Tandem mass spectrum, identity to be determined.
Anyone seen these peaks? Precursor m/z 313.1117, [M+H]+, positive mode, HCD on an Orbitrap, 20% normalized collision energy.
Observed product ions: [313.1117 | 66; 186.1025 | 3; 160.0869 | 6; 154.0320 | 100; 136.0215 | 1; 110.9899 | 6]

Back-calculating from [M+H]+, 313.1117 - 1.0073 yields a neutral mass of 312.1044 Da.
Exam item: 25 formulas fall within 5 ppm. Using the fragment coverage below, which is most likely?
C16H16N4OS -0.2 ppm, 100%
C8H18ClFN8S -1.1 ppm, 99%
C13H17FN4O2S -3.8 ppm, 100%
C11H11F3N8 -4.7 ppm, 8%
C9H13FN10S +4.8 ppm, 9%
Coverage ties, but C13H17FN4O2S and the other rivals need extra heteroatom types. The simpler C16H16N4OS is right (-0.2 ppm; RDBE 11).
Fragment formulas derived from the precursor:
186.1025 C11H12N3+, loss of C5H5NOS
160.0869 C9H10N3+, loss of C7H7NOS
154.0320 C7H8NOS+, loss of C9H9N3
110.9899 C5H3OS+, loss of C11H14N4
Fragment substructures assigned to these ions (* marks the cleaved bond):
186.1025 *CCn1nc(-c2cccnc2)cc1C
160.0869 *n1nc(-c2cccnc2)cc1C
154.0320 *CCNC(=O)c1ccsc1
110.9899 *C(=O)c1ccsc1
Verdict: Cc1cc(-c2cccnc2)nn1CCNC(=O)c1ccsc1 (formula C16H16N4OS).
